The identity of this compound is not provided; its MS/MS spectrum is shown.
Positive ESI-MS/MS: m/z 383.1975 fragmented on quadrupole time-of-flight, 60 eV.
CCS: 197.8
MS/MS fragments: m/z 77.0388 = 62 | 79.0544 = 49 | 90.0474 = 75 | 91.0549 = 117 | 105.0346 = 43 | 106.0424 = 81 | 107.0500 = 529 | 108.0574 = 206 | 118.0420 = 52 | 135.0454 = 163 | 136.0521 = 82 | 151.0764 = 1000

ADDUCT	[M+H]+
FORMULA	C22H26N2O4
GROUPS	amide; lactam; methoxy; benzene ring
SMILES	CCN(Cc1ccc(OC)c(OC)c1)C(=O)c1ccc2c(c1)CCCC(=O)N2
